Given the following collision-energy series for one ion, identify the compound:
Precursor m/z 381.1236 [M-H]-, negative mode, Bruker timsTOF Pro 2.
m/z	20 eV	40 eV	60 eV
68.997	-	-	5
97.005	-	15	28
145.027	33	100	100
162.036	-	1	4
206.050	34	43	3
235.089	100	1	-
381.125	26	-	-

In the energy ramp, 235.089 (C12H12FN2O2-) starts as the base peak and 145.027 (C7H4F3-) ends as it.
Q: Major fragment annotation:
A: 235.089 C12H12FN2O2-, 206.050 C10H7FN2O2-, 145.027 C7H4F3-
Q: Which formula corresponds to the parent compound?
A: C19H18F4N2O2
Q: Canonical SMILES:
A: CCN(CC(=O)NCc1ccc(F)cc1)C(=O)c1ccccc1C(F)(F)F
